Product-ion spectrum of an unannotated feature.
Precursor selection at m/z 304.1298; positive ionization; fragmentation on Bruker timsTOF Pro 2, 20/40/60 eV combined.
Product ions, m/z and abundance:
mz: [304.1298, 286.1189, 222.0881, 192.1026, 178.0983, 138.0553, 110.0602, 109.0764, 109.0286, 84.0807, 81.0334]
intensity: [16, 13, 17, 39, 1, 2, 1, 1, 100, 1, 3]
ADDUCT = [M+H]+
FORMULA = C15H17N3O4
GROUPS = carboxylic acid, amide, piperidine, furan, pyrazole
SMILES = Cc1ccoc1C(=O)N1CCCC(n2cc(C(=O)O)cn2)C1
NAME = 1-[1-(3-methylfuran-2-carbonyl)piperidin-3-yl]-1H-pyrazole-4-carboxylic acid
